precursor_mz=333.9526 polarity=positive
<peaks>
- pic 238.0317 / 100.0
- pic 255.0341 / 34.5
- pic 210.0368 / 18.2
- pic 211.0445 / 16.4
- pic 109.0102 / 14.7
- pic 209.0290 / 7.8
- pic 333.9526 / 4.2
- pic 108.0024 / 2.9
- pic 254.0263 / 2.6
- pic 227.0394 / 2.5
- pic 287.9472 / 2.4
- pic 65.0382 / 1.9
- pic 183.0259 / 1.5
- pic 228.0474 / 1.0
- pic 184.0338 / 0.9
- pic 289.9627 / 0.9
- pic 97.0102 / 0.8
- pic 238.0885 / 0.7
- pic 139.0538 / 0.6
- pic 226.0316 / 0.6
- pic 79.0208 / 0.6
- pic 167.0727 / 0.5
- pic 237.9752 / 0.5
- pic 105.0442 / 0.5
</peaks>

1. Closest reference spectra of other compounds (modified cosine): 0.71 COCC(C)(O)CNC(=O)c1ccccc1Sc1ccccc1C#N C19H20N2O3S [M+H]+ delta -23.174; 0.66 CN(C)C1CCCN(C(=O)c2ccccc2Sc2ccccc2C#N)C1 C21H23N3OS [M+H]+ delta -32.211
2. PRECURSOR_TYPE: [M+H]+
3. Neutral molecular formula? C14H8BrNO2S
4. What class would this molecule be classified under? Organoheterocyclic compounds > Benzothiazoles
5. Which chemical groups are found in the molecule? carboxylic acid; benzene ring; thiazole; aryl bromide
6. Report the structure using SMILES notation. O=C(O)c1ccc2nc(-c3ccccc3Br)sc2c1
7. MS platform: Orbitrap ID-X
8. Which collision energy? NCE 60%
